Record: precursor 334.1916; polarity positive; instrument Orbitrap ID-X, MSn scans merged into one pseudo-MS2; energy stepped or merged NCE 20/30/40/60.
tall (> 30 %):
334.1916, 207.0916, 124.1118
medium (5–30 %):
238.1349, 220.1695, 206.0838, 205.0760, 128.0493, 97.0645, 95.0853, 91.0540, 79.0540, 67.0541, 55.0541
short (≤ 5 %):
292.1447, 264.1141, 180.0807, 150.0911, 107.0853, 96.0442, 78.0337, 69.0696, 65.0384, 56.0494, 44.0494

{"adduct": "[M+H]+", "formula": "C18H24FN3O2", "rdbe": "8", "smiles": "CC1(C)CC1C(=O)N1CC2CCCC2(COc2ncc(F)cn2)C1"}
